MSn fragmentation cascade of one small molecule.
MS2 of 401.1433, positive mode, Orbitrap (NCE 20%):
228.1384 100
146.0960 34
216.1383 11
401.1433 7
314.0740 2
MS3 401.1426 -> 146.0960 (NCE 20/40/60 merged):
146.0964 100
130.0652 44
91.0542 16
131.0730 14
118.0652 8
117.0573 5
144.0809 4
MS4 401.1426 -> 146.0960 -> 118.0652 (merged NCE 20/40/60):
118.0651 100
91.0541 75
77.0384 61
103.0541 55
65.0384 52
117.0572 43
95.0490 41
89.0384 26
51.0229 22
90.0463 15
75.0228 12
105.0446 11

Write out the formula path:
C22H23ClFN2O2+ -(C12H11ClFNO2)-> C10H12N+ -(C2H4)-> C8H8N+
{"adduct": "[M+H]+", "formula": "C22H22ClFN2O2", "smiles": "O=C(NCc1ccc2c(c1)CCCN2C(=O)C1CCC1)c1cc(F)ccc1Cl", "name": "2-CHLORO-N-[(1-CYCLOBUTANECARBONYL-1,2,3,4-TETRAHYDROQUINOLIN-6-YL)METHYL]-5-FLUOROBENZAMIDE"}
